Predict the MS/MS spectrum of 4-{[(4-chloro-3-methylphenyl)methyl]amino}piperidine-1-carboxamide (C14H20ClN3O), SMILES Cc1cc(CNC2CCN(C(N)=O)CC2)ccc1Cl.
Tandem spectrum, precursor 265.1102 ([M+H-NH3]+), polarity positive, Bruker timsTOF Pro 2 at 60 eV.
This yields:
```text
139.0319, 70%
137.0171, 3%
104.0622, 62%
103.0546, 100%
102.0464, 8%
77.0387, 86%
```
Ion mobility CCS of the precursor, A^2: 160.7
